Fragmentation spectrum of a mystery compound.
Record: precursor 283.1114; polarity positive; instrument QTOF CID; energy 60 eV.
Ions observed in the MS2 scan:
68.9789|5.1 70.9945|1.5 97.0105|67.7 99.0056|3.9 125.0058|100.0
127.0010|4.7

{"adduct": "[M+H]+", "formula": "C13H18N2O3S", "smiles": "Cc1cscc1C(=O)N1CCCN(CC(=O)O)CC1"}
